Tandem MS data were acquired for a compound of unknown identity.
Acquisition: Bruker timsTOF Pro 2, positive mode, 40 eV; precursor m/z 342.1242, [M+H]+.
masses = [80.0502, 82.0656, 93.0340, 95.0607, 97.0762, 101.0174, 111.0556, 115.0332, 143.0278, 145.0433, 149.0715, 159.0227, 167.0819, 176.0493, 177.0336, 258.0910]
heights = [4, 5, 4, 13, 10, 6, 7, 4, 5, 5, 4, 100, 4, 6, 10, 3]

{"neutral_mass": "341.1158", "precursor_ion": "C13H20N5O4S+", "fragments": "111.0556 C5H7N2O+; 97.0762 C5H9N2+; 95.0607 C5H7N2+", "formula": "C13H19N5O4S", "rdbe": "7", "groups": "sulfonamide; imidazole", "smiles": "n1oc(C2CCC(CNS(=O)(=O)c3cn(C)c(C)n3)O2)nc1C"}
